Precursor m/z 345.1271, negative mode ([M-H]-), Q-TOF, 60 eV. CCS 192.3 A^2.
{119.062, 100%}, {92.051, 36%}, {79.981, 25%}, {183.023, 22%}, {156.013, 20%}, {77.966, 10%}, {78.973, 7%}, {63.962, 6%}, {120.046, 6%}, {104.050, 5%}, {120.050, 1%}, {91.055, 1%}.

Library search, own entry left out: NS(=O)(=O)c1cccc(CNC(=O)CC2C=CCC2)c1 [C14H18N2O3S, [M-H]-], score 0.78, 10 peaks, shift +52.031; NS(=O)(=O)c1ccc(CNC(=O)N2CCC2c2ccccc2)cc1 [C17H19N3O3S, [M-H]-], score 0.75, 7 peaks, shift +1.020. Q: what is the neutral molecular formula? C18H22N2O3S. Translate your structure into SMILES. CC(C)Cc1ccccc1C(=O)NCc1ccc(S(N)(=O)=O)cc1.
